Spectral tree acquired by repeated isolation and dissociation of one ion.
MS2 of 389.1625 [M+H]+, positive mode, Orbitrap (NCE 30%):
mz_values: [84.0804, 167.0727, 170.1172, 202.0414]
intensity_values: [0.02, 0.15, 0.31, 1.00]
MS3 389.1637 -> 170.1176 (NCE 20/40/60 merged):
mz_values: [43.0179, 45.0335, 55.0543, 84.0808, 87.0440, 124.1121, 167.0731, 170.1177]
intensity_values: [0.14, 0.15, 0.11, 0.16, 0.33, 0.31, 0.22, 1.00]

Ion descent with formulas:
C21H26ClN2O3+ -(C12H10ClNO)-> C9H16NO2+
Assigned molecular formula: C21H25ClN2O3. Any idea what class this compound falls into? Benzene and substituted derivatives / Benzylethers. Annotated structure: O=C(O)CCCN1CCC(OC(c2ccc(Cl)cc2)c2ccccn2)CC1. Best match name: Bepotastine.
